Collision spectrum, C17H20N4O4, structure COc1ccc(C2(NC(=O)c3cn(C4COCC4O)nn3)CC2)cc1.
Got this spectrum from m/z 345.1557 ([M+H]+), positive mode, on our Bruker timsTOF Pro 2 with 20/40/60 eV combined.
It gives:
major, 30-100% | 91.0545 [C7H7+] / 147.0797 [C10H11O+] / 174.0912 [C11H12NO+] / 204.1026 / 317.1495 / 345.1550 [C17H21N4O4+]
moderate, 5-30% | 115.0546 [C9H7+] / 262.1078
